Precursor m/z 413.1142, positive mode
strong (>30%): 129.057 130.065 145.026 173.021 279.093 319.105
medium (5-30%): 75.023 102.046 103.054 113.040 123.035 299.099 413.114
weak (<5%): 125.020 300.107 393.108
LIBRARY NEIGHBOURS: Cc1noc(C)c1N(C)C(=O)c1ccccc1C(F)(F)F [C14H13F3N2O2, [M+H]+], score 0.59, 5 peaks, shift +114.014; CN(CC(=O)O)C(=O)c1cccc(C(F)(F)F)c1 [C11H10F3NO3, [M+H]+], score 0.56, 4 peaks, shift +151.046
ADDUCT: [M+H]+
FORMULA: C19H19F3N2O3S
SMILES: c12ccc(NC(=O)c3ccccc3C(F)(F)F)cc1CCCN2S(=O)(=O)CC
INSTRUMENT: Orbitrap ID-X, MSn scans merged into one pseudo-MS2
COLLISION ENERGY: stepped or merged NCE 20/30/40/60
